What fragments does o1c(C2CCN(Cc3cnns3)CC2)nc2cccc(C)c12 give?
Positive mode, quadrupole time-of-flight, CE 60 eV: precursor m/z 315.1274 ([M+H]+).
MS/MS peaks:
{"mz": 70.9959, "int": 81.8}
{"mz": 73.0112, "int": 31.6}
{"mz": 77.0395, "int": 53.9} (C6H5+)
{"mz": 79.0550, "int": 30.6} (C6H7+)
{"mz": 80.0500, "int": 63.0} (C5H6N+)
{"mz": 82.0659, "int": 69.8} (C5H8N+)
{"mz": 94.0660, "int": 76.8} (C6H8N+)
{"mz": 96.0812, "int": 92.6} (C6H10N+)
{"mz": 100.0221, "int": 41.0}
{"mz": 106.0658, "int": 52.8} (C7H8N+)
{"mz": 107.0494, "int": 46.3}
{"mz": 120.0815, "int": 100.0} (C8H10N+)
{"mz": 121.0888, "int": 23.9}
{"mz": 134.0609, "int": 40.5} (C8H8NO+)
{"mz": 146.0607, "int": 40.5} (C9H8NO+)
{"mz": 160.0760, "int": 65.8} (C10H10NO+)
{"mz": 171.0683, "int": 51.4}
{"mz": 174.0918, "int": 38.5} (C11H12NO+)
{"mz": 184.0758, "int": 40.4} (C12H10NO+)
{"mz": 186.0920, "int": 98.9} (C12H12NO+)
Ion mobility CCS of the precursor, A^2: 175.1
